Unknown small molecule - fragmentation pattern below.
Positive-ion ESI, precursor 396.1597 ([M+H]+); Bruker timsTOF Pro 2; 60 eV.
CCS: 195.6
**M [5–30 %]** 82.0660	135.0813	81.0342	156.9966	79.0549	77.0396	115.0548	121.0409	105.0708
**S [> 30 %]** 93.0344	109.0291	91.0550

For [M+H]+ the neutral molecule weighs 396.1597 - 1.0073 = 395.1524.
Taking C18H25N3O5S from the 115 candidates at 10 ppm (+2.4 ppm error, RDBE 8).
Peak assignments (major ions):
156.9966 C6H5O3S+, loss of C12H21N3O2
135.0813 C9H11O+, loss of C9H15N3O4S
109.0291 C6H5O2+, loss of C12H21N3O3S
93.0344 C6H5O+, loss of C12H21N3O4S
91.0550 C7H7+, loss of C11H19N3O5S
82.0660 C5H8N+, loss of C13H18N2O5S
81.0342 C5H5O+, loss of C13H21N3O4S
Structure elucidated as CCCOc1ccc(S(=O)(=O)N2CCC(C3(C)NC(=O)NC3=O)CC2)cc1; its formula is C18H25N3O5S.
